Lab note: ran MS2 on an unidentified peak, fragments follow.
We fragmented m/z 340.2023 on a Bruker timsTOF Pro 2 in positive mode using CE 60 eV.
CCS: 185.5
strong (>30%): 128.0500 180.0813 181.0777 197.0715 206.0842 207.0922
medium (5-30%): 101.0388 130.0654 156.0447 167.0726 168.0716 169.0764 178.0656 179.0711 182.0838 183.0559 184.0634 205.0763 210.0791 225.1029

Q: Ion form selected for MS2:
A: [M+H]+
Q: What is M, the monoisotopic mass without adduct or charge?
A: 339.1947
Q: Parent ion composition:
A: C20H26N3O2+
Q: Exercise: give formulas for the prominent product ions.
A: 207.0922 C14H11N2+, 206.0842 C14H10N2+, 181.0777 C12H9N2+, 180.0813 C13H10N+, 128.0500 C9H6N+
Q: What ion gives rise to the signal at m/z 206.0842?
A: C14H10N2+
Q: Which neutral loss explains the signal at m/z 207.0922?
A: C6H15NO2
Q: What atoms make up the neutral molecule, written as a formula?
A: C20H25N3O2
Q: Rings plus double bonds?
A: 10
Q: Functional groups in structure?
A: amide, methoxy, benzene ring, pyridine, piperidine, pyrrolidine
Q: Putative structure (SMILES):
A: COC1CCN(C(=O)c2cc3ccccc3nc2N2CCCC2)CC1
